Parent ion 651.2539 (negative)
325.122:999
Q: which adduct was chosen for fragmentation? [2M-H]-
Best-fit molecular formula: C15H22N2O4S
Fragment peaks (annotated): 325.122 C15H21N2O4S-
Instrument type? Bruker timsTOF Pro 2
Which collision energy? 40 eV
Collision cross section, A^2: 247.4
